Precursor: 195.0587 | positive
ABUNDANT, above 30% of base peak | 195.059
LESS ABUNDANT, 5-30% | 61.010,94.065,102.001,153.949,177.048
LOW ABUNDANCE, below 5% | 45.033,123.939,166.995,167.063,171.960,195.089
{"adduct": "[M+H-H2O]+", "neutral_mass": "212.0619", "formula": "C9H12N2O2S", "fragments": "177.048 C9H9N2S+; 167.063 C8H11N2S+; 94.065 C6H8N+", "smiles": "O=C(O)C1CCCN(c2nccs2)C1", "name": "1-(thiazol-2-yl)piperidine-3-carboxylic acid", "instrument": "Orbitrap ID-X", "collision_energy": "NCE 20%"}
